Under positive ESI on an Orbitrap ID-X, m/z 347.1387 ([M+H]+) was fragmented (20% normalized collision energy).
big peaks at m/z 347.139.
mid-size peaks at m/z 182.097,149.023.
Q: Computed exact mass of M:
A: 346.1317
Q: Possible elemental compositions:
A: C19H20F2N2S (-0.3 ppm), C21H18N2O3 (-0.9 ppm), C15H19N6O2P (+2.1 ppm), C15H23ClF4O2 (-2.4 ppm); 40 CHNOPSFCl formulas within 5 ppm
Q: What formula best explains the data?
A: C21H18N2O3
Q: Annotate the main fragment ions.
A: 182.097 C13H12N+, 149.023 C8H5O3+
Q: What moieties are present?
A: amide; benzene ring; pyridine
Q: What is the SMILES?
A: Cc1cccc(-c2ncccc2CNC(=O)c2ccc3c(c2)OCO3)c1
Q: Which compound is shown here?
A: N-{[2-(3-METHYLPHENYL)PYRIDIN-3-YL]METHYL}-2H-1,3-BENZODIOXOLE-5-CARBOXAMIDE
